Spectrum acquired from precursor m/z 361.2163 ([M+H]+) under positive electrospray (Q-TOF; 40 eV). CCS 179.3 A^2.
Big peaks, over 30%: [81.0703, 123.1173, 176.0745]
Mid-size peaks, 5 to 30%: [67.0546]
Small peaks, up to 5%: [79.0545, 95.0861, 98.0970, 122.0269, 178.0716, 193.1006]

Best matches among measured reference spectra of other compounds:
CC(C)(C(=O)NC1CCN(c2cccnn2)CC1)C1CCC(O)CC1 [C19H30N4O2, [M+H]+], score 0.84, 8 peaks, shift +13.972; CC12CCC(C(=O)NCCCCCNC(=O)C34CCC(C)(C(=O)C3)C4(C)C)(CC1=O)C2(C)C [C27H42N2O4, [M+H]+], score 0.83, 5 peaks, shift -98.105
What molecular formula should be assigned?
C17H32N2O4S
Functional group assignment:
amide, alcohol, sulfonamide, piperidine
Compound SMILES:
CC(C)(C(=O)NCC1CCN(S(C)(=O)=O)CC1)C1CCC(O)CC1
Compound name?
2-(4-hydroxycyclohexyl)-N-[(1-methanesulfonylpiperidin-4-yl)methyl]-2-methylpropanamide
